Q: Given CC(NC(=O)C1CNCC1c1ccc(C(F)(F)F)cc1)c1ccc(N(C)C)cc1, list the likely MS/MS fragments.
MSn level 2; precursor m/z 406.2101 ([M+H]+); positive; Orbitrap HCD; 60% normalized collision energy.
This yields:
strong (>30%): 148.1120 [C10H14N+]
medium (5-30%): 133.0885 [C9H11N+]
